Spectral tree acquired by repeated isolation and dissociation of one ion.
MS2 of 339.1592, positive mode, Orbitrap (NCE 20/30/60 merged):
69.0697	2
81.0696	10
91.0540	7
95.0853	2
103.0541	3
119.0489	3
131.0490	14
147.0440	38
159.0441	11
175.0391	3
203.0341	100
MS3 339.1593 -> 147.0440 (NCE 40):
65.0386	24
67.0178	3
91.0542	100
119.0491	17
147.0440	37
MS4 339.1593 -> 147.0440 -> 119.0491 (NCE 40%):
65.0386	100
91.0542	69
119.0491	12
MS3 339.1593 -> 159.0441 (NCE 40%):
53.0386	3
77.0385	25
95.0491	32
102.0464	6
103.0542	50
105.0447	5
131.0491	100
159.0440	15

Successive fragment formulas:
C21H23O4+ -(C11H16O2)-> C10H7O2+
{"adduct": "[M+H]+", "formula": "C21H22O4", "smiles": "CC(C)=CCCC(C)=CCOc1c2ccoc2cc2oc(=O)ccc12", "name": "Bergamottin", "reported_from": "Tetradium daniellii, Glehnia littoralis, Citrus hystrix and others"}
